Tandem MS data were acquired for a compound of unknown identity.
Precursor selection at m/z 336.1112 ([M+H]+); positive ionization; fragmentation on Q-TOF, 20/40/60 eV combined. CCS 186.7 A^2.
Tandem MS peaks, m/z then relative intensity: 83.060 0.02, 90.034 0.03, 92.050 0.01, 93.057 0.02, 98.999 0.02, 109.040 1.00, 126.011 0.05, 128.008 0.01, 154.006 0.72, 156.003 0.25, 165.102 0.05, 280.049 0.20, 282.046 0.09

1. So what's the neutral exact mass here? 335.1037
2. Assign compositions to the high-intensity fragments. 280.049 C12H11ClN3O3+, 165.102 C9H13N2O+, 154.006 C7H5ClNO+, 126.011 C6H5ClN+, 109.040 C5H5N2O+
3. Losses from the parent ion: C4H8 (butene) to 280.049
4. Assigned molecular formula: C16H18ClN3O3
5. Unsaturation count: 9
6. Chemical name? 4-(1-tert-butyl-5-methyl-1H-pyrazole-3-amido)-2-chlorobenzoic acid
7. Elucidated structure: CC(C)(C)n1nc(C(=O)Nc2ccc(C(=O)O)c(Cl)c2)cc1C
